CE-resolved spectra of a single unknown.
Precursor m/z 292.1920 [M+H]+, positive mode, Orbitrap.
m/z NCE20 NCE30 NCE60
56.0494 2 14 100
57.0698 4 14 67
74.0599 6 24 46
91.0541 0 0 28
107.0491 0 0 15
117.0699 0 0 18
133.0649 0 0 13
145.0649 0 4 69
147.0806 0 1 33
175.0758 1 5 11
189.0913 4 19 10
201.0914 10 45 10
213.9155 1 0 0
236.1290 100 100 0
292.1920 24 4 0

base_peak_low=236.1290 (C13H18NO3+); base_peak_high=56.0494 (C3H6N+)
Which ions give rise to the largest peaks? 236.1290 C13H18NO3+, 201.0914 C13H13O2+, 189.0913 C12H13O2+, 175.0758 C11H11O2+, 147.0806 C10H11O+, 145.0649 C10H9O+, 133.0649 C9H9O+, 117.0699 C9H9+
Write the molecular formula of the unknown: C17H25NO3
Structural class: Tetralins
Assigned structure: CC(C)(C)NCC(O)COc1cccc2c1CCCC2=O
Chemical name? Levobunolol
